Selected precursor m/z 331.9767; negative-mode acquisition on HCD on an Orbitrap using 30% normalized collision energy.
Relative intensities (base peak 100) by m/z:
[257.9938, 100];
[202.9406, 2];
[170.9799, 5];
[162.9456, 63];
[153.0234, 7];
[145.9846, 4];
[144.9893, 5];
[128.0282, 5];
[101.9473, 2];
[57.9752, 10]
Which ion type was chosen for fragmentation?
[M-H]-
neutral_monoisotopic_mass:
332.9846
Give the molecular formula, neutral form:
C9H11N5OS4
Q: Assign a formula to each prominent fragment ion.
257.9938 C7H8N5S3-, 162.9456 C3H3N2S3-, 57.9752 CNS-
Sum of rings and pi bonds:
7
Substructures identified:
amide; thioether
Which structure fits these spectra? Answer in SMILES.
CCc1nnc(NC(=O)CSc2nc(SC)ns2)s1
